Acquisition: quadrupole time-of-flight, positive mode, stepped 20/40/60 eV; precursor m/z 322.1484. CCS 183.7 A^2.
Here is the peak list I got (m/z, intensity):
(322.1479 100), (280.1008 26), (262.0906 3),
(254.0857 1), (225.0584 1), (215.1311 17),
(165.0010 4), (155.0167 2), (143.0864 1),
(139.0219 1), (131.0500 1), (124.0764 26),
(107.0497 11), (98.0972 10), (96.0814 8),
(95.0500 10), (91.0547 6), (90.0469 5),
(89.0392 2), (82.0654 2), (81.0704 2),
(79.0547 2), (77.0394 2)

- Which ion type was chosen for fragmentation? [M+H]+
- What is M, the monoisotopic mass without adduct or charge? 321.1399
- what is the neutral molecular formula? C17H23NO3S
- Annotate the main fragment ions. 280.1008 C14H18NO3S+, 215.1311 C14H17NO+, 124.0764 C7H10NO+
- Which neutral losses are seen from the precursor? C3H6 (propene) to 280.1008
- Substructure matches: amide; sulfone; benzene ring
- Structure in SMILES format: C=C1CCN(C(=O)Cc2ccc(S(=O)(=O)C(C)C)cc2)CC1
